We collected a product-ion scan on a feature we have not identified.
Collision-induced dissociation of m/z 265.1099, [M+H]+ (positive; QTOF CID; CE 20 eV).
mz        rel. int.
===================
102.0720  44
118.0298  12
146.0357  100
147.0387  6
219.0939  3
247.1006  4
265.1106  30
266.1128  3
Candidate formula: C12H13FN4O2
Best-matching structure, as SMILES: O=C(c1ccc2[nH]nnc2c1)N1CC(F)CC1CO
